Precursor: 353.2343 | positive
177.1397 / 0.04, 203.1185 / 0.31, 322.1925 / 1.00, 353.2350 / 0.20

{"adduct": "[M+H]+", "candidate_formulas": "C21H28N4O (+2.0 ppm), C17H36O5S (-3.8 ppm), C13H32N6O3S (+3.9 ppm), C18H34F2O2S (+6.4 ppm); 26 CHNOPSFCl formulas within 10 ppm", "formula": "C21H28N4O", "fragments": "322.1925 C20H24N3O+; 203.1185 C12H15N2O+; 177.1397 C11H17N2+", "neutral_losses": "CH5N (methylamine) to 322.1925", "name": "N-({4-[(methylamino)methyl]phenyl}methyl)-6-(4-methylpiperidin-1-yl)pyridine-3-carboxamide", "smiles": "CNCc1ccc(CNC(=O)c2ccc(N3CCC(C)CC3)nc2)cc1", "instrument": "Bruker timsTOF Pro 2", "collision_energy": "20 eV", "ccs": "194.3"}
